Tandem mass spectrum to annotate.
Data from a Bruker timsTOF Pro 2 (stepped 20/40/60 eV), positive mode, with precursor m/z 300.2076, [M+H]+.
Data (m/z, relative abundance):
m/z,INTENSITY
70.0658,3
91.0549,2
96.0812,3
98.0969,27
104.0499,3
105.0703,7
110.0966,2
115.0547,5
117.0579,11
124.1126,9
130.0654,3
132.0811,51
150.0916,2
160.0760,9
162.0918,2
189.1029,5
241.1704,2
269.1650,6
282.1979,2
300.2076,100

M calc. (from [M+H]+): 300.2076 - 1.0073 = 299.2003 Da
The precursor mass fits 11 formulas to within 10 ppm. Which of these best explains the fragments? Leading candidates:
C18H25N3O +1.9 ppm, 98%
C15H26FN3O2 -1.9 ppm, 35%
C8H23F2N9O +3.2 ppm, 69%
C8H26FN9S -4.2 ppm, 50%
C11H22FN9 +7.0 ppm, 80%
Unlike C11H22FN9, C18H25N3O can explain m/z 282.1979, namely as C18H24N3+.
Taking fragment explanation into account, C18H25N3O ranks highest (+1.9 ppm; RDBE 8).
Annotated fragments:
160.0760 C10H10NO+, loss of C8H16N2
132.0811 C9H10N+, loss of C9H16N2O
124.1126 C8H14N+, loss of C10H12N2O
117.0579 C8H7N+, loss of C10H19N2O
98.0969 C6H12N+, loss of C12H14N2O
Fragment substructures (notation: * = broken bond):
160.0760 *C(=O)c1ccc2c(n1)CCCC2
132.0811 *c1ccc2c(n1)CCCC2
124.1126 *CCC1CCC(C*)N1C
The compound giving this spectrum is 2-{9-methyl-3,9-diazabicyclo[4.2.1]nonane-3-carbonyl}-5,6,7,8-tetrahydroquinoline, C18H25N3O, SMILES CN1C2CCC1CN(C(=O)c1ccc3c(n1)CCCC3)CC2.
